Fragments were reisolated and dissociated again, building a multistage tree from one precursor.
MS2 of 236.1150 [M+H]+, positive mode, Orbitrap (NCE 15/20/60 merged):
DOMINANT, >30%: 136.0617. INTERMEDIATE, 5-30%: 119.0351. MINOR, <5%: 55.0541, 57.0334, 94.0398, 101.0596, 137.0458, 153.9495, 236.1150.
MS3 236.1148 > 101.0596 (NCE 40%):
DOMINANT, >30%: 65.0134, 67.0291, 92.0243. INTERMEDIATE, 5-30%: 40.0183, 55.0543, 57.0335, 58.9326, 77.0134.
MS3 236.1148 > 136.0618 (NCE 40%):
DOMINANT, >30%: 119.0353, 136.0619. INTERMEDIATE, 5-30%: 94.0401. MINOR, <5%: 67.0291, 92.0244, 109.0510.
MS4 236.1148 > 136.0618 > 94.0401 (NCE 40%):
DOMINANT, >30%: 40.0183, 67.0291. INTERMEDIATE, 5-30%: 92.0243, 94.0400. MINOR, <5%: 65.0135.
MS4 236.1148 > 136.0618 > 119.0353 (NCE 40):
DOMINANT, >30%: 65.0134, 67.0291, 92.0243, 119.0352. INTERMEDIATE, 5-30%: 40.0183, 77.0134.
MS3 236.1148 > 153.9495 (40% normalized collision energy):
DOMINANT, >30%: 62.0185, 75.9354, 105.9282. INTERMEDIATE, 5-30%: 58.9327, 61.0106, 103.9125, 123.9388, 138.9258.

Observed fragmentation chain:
C10H14N5O2+ -(C5H5N5)-> C5H9O2+
C10H14N5O2+ -(C5H8O2)-> C5H6N5+ -(CH2N2)-> C4H4N3+
C10H14N5O2+ -(C5H8O2)-> C5H6N5+ -(H3N)-> C5H3N4+
Formula	C10H13N5O2
Class	Nucleosides, nucleotides, and analogues > Purine nucleosides > Purine 2,3-dideoxyribonucleosides
Smiles	Nc1ncnc2c1ncn2C1CCC(CO)O1
Name	2',3'-Dideoxyadenosine
